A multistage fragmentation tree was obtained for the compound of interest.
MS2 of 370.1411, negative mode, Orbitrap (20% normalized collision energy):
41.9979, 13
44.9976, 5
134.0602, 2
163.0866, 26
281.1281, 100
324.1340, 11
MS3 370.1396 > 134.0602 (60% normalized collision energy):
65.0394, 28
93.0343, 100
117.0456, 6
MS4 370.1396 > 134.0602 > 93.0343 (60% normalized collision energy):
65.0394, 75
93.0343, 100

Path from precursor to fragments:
C19H20N3O5- -(C11H12N2O4)-> C8H8NO- -(C2H3N)-> C6H5O-
Which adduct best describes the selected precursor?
[M+HCOO]-
So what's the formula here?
C18H19N3O3
SMILES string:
CN(C)C(=O)c1cccc(NC(=O)NC2COc3ccccc32)c1
